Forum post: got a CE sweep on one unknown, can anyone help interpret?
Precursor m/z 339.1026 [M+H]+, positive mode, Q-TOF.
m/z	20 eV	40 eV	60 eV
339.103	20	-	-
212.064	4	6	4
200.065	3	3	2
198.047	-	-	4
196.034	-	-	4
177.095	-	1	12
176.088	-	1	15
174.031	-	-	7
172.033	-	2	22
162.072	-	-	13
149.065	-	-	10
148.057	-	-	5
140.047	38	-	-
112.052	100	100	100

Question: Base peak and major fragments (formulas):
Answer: 177.095 C11H12FN+, 176.088 C11H11FN+, 172.033 C8H8ClFN+, 162.072 C10H9FN+, 149.065 C9H8FN+
Question: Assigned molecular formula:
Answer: C15H16ClFN4O2
Question: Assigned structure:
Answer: Cc1c(F)cc(Cl)c2c1CCCN2C(=O)Cn1ncn(C)c1=O
